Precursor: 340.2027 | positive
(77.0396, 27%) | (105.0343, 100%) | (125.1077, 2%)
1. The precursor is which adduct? [M+H]+
2. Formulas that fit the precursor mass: C14H31Cl2N5 (-0.7 ppm), C20H25N3O2 (+2.2 ppm), C18H24F3N3 (+9.4 ppm), C10H29N9S2 (-9.8 ppm); 29 CHNOPSFCl formulas within 10 ppm
3. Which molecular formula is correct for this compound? C20H25N3O2
4. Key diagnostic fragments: 105.0343 = benzoyl; 77.0396 = phenyl
5. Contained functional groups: amide; benzene ring; piperidine
6. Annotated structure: O=C(c1ccccc1)N1CCC(c2nc(C3CCCCC3)no2)CC1
7. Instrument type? Bruker timsTOF Pro 2
8. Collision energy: 40 eV
9. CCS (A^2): 190.4
